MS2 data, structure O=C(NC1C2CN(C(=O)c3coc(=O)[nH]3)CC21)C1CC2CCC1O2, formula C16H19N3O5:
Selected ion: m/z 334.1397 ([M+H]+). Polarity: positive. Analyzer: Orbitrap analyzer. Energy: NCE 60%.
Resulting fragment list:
# above 30% of base peak
79.0538 [C6H7+] 81.0331 [C5H5O+] 82.0647 [C5H8N+] 84.0804 [C5H10N+]
# 5-30%
53.0384 [C4H5+] 55.0176 [C3H3O+] 55.0539 [C4H7+] 56.0492 [C3H6N+] 67.0539 [C5H7+] 69.0695 [C5H9+] 70.0647 [C4H8N+] 81.0694 [C6H9+] 83.0599 95.0487 [C6H7O+] 97.0643 [C6H9O+] 110.0596 [C6H8NO+] 111.0437 [C6H7O2+] 139.0386 146.1039 189.0157
